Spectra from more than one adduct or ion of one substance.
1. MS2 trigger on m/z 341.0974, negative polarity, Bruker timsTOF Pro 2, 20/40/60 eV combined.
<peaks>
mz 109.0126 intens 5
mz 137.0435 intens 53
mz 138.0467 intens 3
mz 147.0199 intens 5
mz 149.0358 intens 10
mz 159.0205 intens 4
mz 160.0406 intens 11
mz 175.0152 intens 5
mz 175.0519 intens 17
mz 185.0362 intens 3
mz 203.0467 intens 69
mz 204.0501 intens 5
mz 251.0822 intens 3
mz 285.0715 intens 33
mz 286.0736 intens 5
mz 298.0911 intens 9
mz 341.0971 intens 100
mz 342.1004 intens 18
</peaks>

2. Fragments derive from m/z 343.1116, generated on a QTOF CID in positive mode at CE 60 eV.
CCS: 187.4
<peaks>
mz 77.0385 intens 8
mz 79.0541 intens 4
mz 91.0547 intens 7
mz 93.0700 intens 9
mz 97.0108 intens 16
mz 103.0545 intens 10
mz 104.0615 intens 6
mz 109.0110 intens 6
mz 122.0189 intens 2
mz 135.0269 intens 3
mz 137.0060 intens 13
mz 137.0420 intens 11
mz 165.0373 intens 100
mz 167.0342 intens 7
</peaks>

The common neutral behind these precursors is 342.1047 from 341.0974 as [M-H]-, 342.1043 from 343.1116 as [M+H]+.
Question: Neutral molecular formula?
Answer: C18H18N2O3S
Question: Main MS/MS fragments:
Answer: from the [M-H]- precursor, 285.0715 C15H13N2O2S-, 203.0467 C10H7N2O3-, 175.0519 C9H7N2O2-, 160.0406 C9H6NO2-, 137.0435 C8H9S-
Question: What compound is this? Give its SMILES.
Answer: CC1Oc2ccc(NC(=O)c3cc4c(s3)CCCC4)cc2NC1=O
